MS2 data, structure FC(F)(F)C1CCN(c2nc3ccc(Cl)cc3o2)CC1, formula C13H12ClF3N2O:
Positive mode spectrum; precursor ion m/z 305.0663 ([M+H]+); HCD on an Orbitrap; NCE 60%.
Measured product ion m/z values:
strong (>30%): 305.067 [C13H13ClF3N2O+] 169.016 [C7H6ClN2O+] 181.017 [C8H6ClN2O+]
medium (5-30%): 97.045 [C6H6F+] 168.009 [C7H5ClN2O+] 126.994 245.048 [C13H10ClN2O+] 265.054 [C13H11ClFN2O+]
